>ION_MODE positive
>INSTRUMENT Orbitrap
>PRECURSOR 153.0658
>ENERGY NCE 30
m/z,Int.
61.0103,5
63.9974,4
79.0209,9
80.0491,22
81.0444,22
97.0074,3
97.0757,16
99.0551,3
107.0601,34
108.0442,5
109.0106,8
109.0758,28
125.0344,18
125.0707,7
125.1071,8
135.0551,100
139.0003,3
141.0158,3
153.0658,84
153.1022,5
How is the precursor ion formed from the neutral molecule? [M+H]+. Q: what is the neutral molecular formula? C7H8N2O2. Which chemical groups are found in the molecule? carboxylic acid; pyrazole. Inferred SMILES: O=C(O)c1cnn2c1CCC2.
